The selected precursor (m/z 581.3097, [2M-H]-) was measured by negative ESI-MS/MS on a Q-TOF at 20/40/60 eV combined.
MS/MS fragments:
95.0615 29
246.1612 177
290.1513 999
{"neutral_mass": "291.1583", "precursor_ion": "C30H41N6O6-", "fragments": "290.1513 C15H20N3O3-; 246.1612 C14H20N3O-", "formula": "C15H21N3O3", "rdbe": "7", "groups": "carboxylic acid; amide; piperidine; pyrazole", "smiles": "Cc1cc(C(=O)N2CCC(C(=O)O)C3CCCC32)n(C)n1"}
